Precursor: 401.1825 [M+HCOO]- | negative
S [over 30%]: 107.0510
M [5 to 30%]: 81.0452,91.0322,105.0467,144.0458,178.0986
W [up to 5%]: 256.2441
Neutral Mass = 356.1848
Candidate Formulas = C15H29FO8 (-1.0 ppm), C19H24N4O3 (-1.5 ppm), C12H30ClN6O2P (-3.8 ppm); 53 CHNOPSFCl formulas within 10 ppm
Formula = C19H24N4O3
Fragments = 178.0986 C9H12N3O-, 144.0458 C9H6NO-, 107.0510 C7H7O-, 105.0467 C6H5N2-, 81.0452 C4H5N2-
Name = N-{[(2R,3S)-1-methyl-2-(1-methyl-1H-pyrazol-4-yl)-5-oxopyrrolidin-3-yl]methyl}-2-(4-methylphenoxy)acetamide
Smiles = Cc1ccc(OCC(=O)NCC2CC(=O)N(C)C2c2cnn(C)c2)cc1
Instrument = Bruker timsTOF Pro 2
Collision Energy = 60 eV
Ccs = 194.8
